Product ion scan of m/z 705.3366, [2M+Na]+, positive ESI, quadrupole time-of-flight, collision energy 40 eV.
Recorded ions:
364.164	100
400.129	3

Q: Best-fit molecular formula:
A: C19H23N3O3
Q: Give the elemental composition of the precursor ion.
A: C38H46N6NaO6+
